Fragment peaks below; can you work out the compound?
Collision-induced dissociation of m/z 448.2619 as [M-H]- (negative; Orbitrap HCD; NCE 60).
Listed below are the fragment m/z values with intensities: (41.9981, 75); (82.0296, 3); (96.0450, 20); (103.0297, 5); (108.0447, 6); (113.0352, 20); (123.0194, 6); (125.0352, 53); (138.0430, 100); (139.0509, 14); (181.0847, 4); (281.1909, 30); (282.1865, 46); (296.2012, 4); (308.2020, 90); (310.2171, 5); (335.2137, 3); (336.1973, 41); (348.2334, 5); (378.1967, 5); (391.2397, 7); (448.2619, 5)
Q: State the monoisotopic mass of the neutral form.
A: 449.2678
Q: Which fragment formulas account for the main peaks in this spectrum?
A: 308.2020 C21H26NO-; 282.1865 C19H24NO-; 281.1909 C20H25O-; 138.0430 C6H6N2O2-; 125.0352 C5H5N2O2-; 113.0352 C4H5N2O2-; 96.0450 C5H6NO-; 41.9981 CNO-
Q: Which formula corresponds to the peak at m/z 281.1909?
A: C20H25O-
Q: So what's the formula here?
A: C27H35N3O3
Q: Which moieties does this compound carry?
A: amide; imide; urea; benzene ring; piperidine
Q: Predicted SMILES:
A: Cc1ccc(C23CC4CC(CC(C(=O)N5CCC6(CC5)NC(=O)N(C)C6=O)(C4)C2)C3)cc1C
